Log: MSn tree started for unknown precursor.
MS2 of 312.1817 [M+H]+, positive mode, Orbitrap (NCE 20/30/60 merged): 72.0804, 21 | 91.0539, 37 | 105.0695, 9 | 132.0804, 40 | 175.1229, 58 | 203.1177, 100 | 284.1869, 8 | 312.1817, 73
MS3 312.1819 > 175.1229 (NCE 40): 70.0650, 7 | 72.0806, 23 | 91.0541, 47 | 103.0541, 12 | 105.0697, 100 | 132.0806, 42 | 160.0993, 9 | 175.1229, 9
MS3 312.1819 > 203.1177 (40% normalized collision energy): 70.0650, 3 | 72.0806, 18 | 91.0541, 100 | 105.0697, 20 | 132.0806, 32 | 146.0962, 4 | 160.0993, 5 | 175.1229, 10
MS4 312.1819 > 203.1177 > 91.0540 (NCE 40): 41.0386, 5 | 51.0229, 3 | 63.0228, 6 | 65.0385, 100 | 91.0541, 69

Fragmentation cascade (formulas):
C17H22N5O+ -(C6H7N3O)-> C11H15N2+
C17H22N5O+ -(C5H7N3)-> C12H15N2O+ -(C5H8N2O)-> C7H7+
1. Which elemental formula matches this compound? C17H21N5O
2. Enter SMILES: O=C1CN(Cc2nnc3n2CCC3)CCN1Cc1ccccc1
